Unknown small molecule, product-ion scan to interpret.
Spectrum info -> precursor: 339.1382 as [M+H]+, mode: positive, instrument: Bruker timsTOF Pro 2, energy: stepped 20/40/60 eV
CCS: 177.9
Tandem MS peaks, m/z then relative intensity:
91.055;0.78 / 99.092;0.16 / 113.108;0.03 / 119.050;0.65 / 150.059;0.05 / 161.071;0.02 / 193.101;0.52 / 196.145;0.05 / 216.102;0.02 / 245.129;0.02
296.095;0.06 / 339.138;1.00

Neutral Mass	338.1300
Formula	C16H22N2O4S
Groups	amide; sulfone; tertiary amine; benzene ring; piperazine
Smiles	CS(=O)(=O)CCN1CCN(C(=O)C2COc3ccccc32)CC1
